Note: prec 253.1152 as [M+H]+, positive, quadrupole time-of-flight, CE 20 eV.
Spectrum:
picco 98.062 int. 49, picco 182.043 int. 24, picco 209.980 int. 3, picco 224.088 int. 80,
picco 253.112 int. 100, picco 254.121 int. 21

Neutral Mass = 252.1074
Precursor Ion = C13H15F2N2O+
Fragments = 224.088 C12H12F2NO+, 98.062 C5H8NO+
Formula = C13H14F2N2O
Rdbe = 7
Groups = amide, secondary amine, benzene ring, pyrrolidine, aryl fluoride
Smiles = O=C(C1CCNC1)N1CCc2c(F)cc(F)cc21
